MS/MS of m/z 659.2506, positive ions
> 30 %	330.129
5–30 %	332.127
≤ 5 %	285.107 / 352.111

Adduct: [2M+H]+
Formula: C14H20FN3O3S
Instrument: Bruker timsTOF Pro 2
Collision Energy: 20 eV
Ccs: 231.9
